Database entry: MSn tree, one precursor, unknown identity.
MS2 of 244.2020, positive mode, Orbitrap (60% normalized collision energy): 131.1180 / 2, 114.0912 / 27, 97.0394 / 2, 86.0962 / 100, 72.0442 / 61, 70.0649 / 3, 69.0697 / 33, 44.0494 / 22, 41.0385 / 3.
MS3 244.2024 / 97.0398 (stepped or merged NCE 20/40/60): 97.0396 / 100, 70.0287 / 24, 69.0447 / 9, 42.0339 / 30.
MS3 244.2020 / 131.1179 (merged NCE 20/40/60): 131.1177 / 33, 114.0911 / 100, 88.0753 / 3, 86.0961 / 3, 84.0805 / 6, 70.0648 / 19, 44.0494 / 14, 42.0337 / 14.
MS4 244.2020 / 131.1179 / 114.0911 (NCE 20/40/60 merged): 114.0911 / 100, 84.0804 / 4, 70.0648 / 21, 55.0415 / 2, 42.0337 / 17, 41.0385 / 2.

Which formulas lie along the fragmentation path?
C12H26N3O2+, minus C8H21NO gives C4H5N2O+
C12H26N3O2+, minus C6H11NO gives C6H15N2O+, minus H3N gives C6H12NO+
{"adduct": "[M+H]+", "formula": "C12H25N3O2", "smiles": "CCC(C)C(N)C(=O)NCCN1CCOCC1"}
